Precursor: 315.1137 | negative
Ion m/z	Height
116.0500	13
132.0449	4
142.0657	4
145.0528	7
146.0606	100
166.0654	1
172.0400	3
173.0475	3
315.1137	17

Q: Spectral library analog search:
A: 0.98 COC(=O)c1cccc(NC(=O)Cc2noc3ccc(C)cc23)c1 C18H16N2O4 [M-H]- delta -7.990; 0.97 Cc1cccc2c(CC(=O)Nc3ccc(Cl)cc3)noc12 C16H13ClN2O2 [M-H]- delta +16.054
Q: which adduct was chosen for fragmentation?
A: [M-H]-
Q: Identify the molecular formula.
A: C20H16N2O2
Q: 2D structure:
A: c1(CC(=O)Nc2ccc3ccccc3c2)noc2ccc(C)cc12
Q: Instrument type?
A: Orbitrap ID-X
Q: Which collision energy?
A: 45% (normalized)
